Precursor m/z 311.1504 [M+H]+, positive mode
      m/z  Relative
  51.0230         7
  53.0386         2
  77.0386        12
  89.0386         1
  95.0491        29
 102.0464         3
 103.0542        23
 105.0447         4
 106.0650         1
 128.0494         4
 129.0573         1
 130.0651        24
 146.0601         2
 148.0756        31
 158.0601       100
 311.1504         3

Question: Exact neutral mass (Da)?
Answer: 310.1430
Question: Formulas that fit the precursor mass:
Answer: C17H18N4O2 (+0.5 ppm), C14H22ClF3N2 (+2.5 ppm), C11H24Cl2N6 (-2.7 ppm), C12H18F4N4O (+4.7 ppm), C16H22O6 (+4.8 ppm); 17 CHNOPSFCl formulas within 5 ppm
Question: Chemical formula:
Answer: C17H18N4O2
Question: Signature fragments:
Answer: 77.0386 = phenyl
Question: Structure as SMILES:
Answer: Cn1ccc2c(C(=O)N3CCC(c4ncon4)CC3)cccc21
Question: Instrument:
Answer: Orbitrap ID-X, MSn scans merged into one pseudo-MS2
Question: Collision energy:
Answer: NCE 20/30/40/60 merged
